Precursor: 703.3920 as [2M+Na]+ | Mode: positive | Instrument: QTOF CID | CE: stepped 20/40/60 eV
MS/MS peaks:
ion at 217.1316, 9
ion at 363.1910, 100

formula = C18H24N6O
fragments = 363.1910 C18H24N6NaO+, 217.1316 C11H18N2NaO+
rdbe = 10
smiles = C1=C(CCNC(=O)NC(C)c2nnnn2-c2ccccc2)CCCC1
